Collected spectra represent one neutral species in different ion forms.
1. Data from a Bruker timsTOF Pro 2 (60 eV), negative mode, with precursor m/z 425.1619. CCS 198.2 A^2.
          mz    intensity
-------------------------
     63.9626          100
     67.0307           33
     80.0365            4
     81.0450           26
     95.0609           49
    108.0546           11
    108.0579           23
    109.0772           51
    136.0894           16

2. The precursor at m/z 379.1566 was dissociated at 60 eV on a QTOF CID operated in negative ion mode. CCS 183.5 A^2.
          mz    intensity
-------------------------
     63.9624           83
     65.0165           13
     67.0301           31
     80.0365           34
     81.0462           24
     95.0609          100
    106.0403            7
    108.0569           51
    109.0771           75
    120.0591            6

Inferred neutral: 380.1637 from 425.1619 as [M+HCOO]-, 380.1639 from 379.1566 as [M-H]-
Q: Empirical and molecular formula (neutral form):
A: C16H24N6O3S
Q: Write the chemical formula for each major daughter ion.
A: from the [M-H]- precursor, 109.0771 C6H9N2-; 95.0609 C5H7N2-; 81.0462 C4H5N2-; 67.0301 C3H3N2-; 63.9624 O2S-
Q: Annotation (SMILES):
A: CCn1cc(C2CS(=O)(=O)CCN2C(=O)NCCCn2cccn2)cn1
Q: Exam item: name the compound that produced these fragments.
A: 3-(1-ethyl-1H-pyrazol-4-yl)-1,1-dioxo-N-[3-(1H-pyrazol-1-yl)propyl]-1lambda6-thiomorpholine-4-carboxamide
